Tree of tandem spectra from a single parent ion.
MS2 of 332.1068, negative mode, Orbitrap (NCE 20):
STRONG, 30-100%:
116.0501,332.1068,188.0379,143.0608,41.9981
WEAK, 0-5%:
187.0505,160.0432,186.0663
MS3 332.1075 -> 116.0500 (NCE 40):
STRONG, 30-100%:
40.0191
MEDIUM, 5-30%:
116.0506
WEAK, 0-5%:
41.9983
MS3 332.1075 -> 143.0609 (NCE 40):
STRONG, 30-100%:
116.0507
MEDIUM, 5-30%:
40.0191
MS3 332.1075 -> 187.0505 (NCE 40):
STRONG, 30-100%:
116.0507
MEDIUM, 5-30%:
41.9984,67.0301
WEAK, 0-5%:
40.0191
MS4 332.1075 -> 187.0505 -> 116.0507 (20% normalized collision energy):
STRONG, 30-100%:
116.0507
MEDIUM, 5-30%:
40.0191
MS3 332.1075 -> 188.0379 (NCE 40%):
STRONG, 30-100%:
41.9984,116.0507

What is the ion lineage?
C16H18N3O3S- -(C7H11NO3S)-> C9H7N2-
C16H18N3O3S- -(C9H8N2)-> C7H10NO3S-
{"adduct": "[M-H]-", "formula": "C16H19N3O3S", "smiles": "O=C(NCC1CCCS(=O)(=O)C1)c1ccnn1-c1ccccc1"}
